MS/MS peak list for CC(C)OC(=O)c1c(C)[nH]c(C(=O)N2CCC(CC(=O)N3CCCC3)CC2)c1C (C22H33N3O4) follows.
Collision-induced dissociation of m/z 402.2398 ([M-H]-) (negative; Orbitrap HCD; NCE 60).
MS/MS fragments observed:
M/Z  Int.  Annotation
163.0870  100  C9H11N2O-
316.2023  89  C18H26N3O2-
61.9878  59
137.0714  53  C7H9N2O-
245.1287  53  C14H17N2O2-
249.1236  22  C13H17N2O3-
94.0657  16  C6H8N-
124.0761  13  C7H10NO-
331.1654  8  C18H23N2O4-
203.1180  8  C12H15N2O-
402.2397  6  C22H32N3O4-
201.1025  6  C12H13N2O-
41.9980  5  CNO-
207.0765  4  C10H11N2O3-
223.1084  4  C11H15N2O3-
314.1862  4  C18H24N3O2-
217.1339  3  C13H17N2O-
166.1228  3  C10H16NO-
95.0497  3  C6H7O-
92.0500  2  C6H6N-
